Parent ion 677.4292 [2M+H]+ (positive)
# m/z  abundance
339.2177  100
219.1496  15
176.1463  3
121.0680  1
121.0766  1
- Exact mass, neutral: 338.2107
- What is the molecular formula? C20H26N4O
- Give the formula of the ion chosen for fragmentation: C40H53N8O2+
- Peak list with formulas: 339.2177 C20H27N4O+, 219.1496 C13H19N2O+
- Inferred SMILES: O=C(NC1CCc2cn[nH]c2C1)c1ccc(N2CCCCCC2)cc1
- Instrument: Bruker timsTOF Pro 2
- Collision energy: 40 eV
- CCS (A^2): 259.1
